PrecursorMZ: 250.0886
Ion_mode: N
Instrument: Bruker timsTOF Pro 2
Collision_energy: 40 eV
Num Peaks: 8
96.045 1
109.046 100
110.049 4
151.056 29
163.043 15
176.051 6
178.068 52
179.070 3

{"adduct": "[M-H]-", "candidate_formulas": "C13H14FNO3 (+0.4 ppm), C6H14FN7OS (-2.3 ppm), C10H15F2NO4 (-4.1 ppm); 16 CHNOPSFCl formulas within 10 ppm", "formula": "C13H14FNO3", "fragments": "178.068 C10H9FNO-, 109.046 C7H6F-", "smiles": "Cc1cc(C(=O)NC2(C(=O)O)CCC2)ccc1F"}
